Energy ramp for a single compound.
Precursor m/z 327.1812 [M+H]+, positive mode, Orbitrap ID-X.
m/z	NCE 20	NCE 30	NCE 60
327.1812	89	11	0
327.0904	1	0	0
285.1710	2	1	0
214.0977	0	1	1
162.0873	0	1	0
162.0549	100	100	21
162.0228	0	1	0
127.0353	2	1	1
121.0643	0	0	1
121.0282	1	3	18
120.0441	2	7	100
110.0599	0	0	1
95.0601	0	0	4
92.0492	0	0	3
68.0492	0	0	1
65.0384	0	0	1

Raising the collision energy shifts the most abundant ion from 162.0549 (C9H8NO2+) to 120.0441 (C7H6NO+).
- What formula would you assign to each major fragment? 162.0549 C9H8NO2+, 120.0441 C7H6NO+
- Neutral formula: C18H22N4O2
- Give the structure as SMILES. CC(=O)Nc1ccc(C(=O)N2CCCC(c3cnn(C)c3)C2)cc1
